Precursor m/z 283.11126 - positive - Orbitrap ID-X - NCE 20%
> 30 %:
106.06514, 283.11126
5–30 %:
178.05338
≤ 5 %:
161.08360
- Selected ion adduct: [M+H]+
- What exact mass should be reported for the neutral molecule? 282.1038
- Neutral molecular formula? C13H18N2O3S
- Ion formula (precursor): C13H19N2O3S+
- Peak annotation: 178.05338 C6H12NO3S+; 106.06514 C7H8N+
- Molecular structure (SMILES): CC(NC(=O)C1(S(C)(=O)=O)CCC1)c1cccnc1
